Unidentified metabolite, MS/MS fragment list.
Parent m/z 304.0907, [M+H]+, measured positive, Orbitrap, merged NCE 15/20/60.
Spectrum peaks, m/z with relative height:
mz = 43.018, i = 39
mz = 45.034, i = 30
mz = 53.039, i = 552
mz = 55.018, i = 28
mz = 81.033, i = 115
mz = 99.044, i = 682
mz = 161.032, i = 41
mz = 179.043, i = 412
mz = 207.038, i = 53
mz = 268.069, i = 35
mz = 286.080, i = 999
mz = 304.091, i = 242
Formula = C12H12F3N3O3
Smiles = Cc1cc(C(F)(F)F)nc(C(=O)NCC2(C(=O)O)CC2)n1
